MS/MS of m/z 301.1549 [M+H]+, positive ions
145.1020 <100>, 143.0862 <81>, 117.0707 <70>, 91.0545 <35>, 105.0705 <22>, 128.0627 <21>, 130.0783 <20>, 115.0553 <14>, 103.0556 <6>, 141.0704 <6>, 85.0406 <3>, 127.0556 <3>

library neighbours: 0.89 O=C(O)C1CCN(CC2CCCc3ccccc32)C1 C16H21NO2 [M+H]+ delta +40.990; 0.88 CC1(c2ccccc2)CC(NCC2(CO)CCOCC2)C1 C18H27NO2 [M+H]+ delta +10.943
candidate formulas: C17H20N2O3 (+0.8 ppm), C17H20F4 (-8.3 ppm), C10H25N2O6P (+8.7 ppm), C12H26F2N2S2 (-9.7 ppm); 33 CHNOPSFCl formulas within 10 ppm
formula: C17H20N2O3
groups: imide, urea, benzene ring
smiles: O=C1C(=O)N(CC2CCc3ccccc3C2)C(=O)N1C(C)C
name: 1-(propan-2-yl)-3-[(1,2,3,4-tetrahydronaphthalen-2-yl)methyl]imidazolidine-2,4,5-trione
instrument: Bruker timsTOF Pro 2
collision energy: 40 eV
ccs: 162.6
